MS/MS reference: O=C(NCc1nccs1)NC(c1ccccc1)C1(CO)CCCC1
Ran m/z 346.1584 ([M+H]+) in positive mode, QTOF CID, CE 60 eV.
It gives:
	77.039=3 (C6H5+)
	79.055=2 (C6H7+)
	86.007=8 (C3H4NS+)
	91.055=37 (C7H7+)
	98.007=100 (C4H4NS+)
	103.055=2 (C8H7+)
	105.071=2 (C8H9+)
	115.033=8 (C4H7N2S+)
	115.055=5 (C9H7+)
	117.071=7 (C9H9+)
	127.055=3 (C10H7+)
	128.062=13 (C10H8+)
	129.070=20 (C10H9+)
	143.086=3 (C11H11+)
